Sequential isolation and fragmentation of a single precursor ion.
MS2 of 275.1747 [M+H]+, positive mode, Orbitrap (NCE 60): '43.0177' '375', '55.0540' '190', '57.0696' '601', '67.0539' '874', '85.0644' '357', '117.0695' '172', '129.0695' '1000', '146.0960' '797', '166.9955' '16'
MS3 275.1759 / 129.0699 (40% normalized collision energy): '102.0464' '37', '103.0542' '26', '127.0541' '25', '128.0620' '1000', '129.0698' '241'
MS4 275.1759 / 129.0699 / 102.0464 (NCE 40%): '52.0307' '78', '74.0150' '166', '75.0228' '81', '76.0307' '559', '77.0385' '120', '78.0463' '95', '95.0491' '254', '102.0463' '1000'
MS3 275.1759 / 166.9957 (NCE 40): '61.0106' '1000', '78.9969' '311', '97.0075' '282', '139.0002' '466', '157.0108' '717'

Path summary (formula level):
C16H23N2O2+, minus C6H14N2O2 gives C10H9+, minus C2H3 gives C8H6+
Question: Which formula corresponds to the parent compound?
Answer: C16H22N2O2
Question: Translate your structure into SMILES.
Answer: NC1CN(C(=O)C2CCOCC2)CC1c1ccccc1
